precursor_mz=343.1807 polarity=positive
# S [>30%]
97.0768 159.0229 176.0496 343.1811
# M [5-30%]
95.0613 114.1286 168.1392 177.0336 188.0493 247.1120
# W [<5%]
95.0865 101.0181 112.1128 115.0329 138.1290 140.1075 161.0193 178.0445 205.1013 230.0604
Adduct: [M+H]+
Formula: C15H26N4O3S
Fragments: 168.1392 C10H18NO+; 114.1286 C7H16N+; 97.0768 C5H9N2+
Groups: amide; sulfonamide; imidazole; long alkyl chain
Smiles: O=S(=O)(NCCC(=O)N1CCCCCCC1)c1cn(C)c(C)n1
Name: N-[3-(azocan-1-yl)-3-oxopropyl]-1,2-dimethyl-1H-imidazole-4-sulfonamide
Instrument: Bruker timsTOF Pro 2
Collision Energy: 20/40/60 eV combined
Ccs: 180.7
